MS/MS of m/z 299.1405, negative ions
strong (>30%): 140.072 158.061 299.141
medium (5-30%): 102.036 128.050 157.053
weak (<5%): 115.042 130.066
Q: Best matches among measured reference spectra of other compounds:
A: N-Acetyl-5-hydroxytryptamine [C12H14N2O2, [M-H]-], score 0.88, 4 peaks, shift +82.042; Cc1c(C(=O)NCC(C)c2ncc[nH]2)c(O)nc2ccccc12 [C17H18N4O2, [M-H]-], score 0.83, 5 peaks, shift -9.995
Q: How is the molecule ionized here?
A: [M-H]-
Q: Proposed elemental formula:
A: C17H20N2O3
Q: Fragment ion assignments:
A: 158.061 C10H8NO-; 157.053 C10H7NO-; 140.072 C7H10NO2-; 128.050 C9H6N-
Q: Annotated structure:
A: Cn1c(C(=O)NCC2(O)CCCC2)cc(=O)c2ccccc21
Q: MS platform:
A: Bruker timsTOF Pro 2
Q: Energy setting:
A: stepped 20/40/60 eV
Q: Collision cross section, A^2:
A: 174.5
